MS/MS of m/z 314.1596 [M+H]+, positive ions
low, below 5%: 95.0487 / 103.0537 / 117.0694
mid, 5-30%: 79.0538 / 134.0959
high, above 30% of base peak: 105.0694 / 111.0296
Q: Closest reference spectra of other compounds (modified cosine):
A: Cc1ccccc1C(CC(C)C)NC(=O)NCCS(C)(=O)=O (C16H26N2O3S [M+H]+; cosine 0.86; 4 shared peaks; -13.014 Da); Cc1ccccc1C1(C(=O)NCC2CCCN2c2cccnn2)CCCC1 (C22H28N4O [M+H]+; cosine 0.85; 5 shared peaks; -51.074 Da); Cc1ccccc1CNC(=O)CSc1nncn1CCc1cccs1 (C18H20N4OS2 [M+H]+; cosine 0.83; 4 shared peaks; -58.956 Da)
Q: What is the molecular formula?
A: C16H19N5O2
Q: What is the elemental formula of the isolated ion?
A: C16H20N5O2+
Q: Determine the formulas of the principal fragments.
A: 134.0959 C9H12N+; 111.0296 C3H3N4O+; 105.0694 C8H9+; 103.0537 C8H7+; 79.0538 C6H7+
Q: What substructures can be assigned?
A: imide; urea; benzene ring
Q: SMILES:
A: c1ccccc1CCN1CC(=O)N(c2ncnn2C(C)C)C1=O
Q: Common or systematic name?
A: 1-(2-phenylethyl)-3-[1-(propan-2-yl)-1H-1,2,4-triazol-5-yl]imidazolidine-2,4-dione
Q: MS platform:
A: Orbitrap ID-X
Q: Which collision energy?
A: NCE 60%
